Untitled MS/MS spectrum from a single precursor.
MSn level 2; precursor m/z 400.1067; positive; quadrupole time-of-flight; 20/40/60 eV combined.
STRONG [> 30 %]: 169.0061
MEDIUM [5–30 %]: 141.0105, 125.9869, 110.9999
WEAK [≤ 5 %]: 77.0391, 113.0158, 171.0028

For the [M+H]+ case the neutral comes to 400.1067 - 1.0073 = 399.0994 Da.
formula_candidates=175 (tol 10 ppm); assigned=C20H18ClN3O4; error=+2.1 ppm; rdbe=13
Assigned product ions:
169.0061 C8H6ClO2+, loss of C12H13N3O2
141.0105 C7H6ClO+, loss of C13H13N3O3
110.9999 C6H4Cl+, loss of C14H15N3O4
77.0391 C6H5+, loss of C14H14ClN3O4; phenyl
Matched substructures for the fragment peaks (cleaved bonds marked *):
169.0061 *C(=O)c1ccc(OC)c(Cl)c1
141.0105 *c1ccc(OC)c(Cl)c1
110.9999 *c1ccc(*)c(Cl)c1
77.0391 *c1ccccc1
The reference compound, c1(C2COCCN2C(=O)c2ccc(OC)c(Cl)c2)nc(-c2ccccc2)no1, has the formula C20H18ClN3O4.
